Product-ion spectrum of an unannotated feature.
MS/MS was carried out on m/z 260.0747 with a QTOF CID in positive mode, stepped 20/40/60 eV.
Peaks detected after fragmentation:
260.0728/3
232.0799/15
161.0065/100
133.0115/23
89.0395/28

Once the [M+H-NH3]+ adduct is accounted for, M = 260.0747 + 16.0193 = 276.0940 Da.
Mass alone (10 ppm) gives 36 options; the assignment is C14H16N2O2S, error +2.6 ppm, RDBE 8.
Diagnostic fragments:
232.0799 C13H14NOS+, loss of carbon monoxide (CO)
161.0065 C9H5OS+, loss of C5H9NO
133.0115 C8H5S+, loss of C6H9NO2
Parts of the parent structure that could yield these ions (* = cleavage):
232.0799 *C(C)(C)CNC(=O)c1cc2ccccc2s1
161.0065 *C(=O)c1cc2ccccc2s1
133.0115 *c1cc2ccccc2s1
Assigned: 3-[(1-benzothiophen-2-yl)formamido]-2,2-dimethylpropanamide / C14H16N2O2S / c1cccc2sc(C(=O)NCC(C)(C)C(N)=O)cc12
